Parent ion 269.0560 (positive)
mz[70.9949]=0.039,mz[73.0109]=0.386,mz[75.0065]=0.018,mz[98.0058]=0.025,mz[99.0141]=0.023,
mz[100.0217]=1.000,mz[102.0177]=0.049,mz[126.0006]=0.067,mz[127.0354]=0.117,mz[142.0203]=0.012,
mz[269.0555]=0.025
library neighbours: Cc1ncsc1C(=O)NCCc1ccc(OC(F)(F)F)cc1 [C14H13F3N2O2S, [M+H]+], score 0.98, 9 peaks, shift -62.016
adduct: [M+H]+
formula: C12H10F2N2OS
fragments: 127.0354 C7H5F2+; 126.0006 C5H4NOS+; 100.0217 C4H6NS+
groups: amide, benzene ring, thiazole, aryl fluoride
name: N-[(3,5-difluorophenyl)methyl]-4-methyl-1,3-thiazole-5-carboxamide
smiles: Cc1ncsc1C(=O)NCc1cc(F)cc(F)c1
instrument: Bruker timsTOF Pro 2
collision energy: 40 eV
ccs: 164.7
